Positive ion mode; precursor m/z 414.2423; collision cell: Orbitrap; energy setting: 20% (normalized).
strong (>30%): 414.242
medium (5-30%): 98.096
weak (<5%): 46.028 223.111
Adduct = [M+H]+
Formula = C28H31NO2
Fragments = 98.096 C6H12N+
Groups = phenol; tertiary amine; benzene ring; pyrrolidine
Smiles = Oc1ccc2c(c1)CCC(c1ccccc1)C2c1ccc(OCCN2CCCC2)cc1
Name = Lasofoxifene
